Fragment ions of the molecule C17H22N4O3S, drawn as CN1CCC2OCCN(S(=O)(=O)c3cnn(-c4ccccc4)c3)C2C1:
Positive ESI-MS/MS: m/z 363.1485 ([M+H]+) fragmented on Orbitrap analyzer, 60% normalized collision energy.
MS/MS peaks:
strong (>30%): 58.065 [C3H8N+] 96.080 [C6H10N+] 104.049 115.054 207.022 [C9H7N2O2S+] 83.073 [C5H9N+]
medium (5-30%): 70.065 [C4H8N+] 82.065 [C5H8N+] 94.065 [C6H8N+] 56.049 [C3H6N+] 137.107 [C8H13N2+] 125.107 [C7H13N2+] 44.049 [C2H6N+] 68.049 [C4H6N+] 112.075 [C6H10NO+] 42.034 [C2H4N+] 84.080 [C5H10N+] 111.091 [C6H11N2+] 98.096 [C6H12N+] 81.057 [C5H7N+]
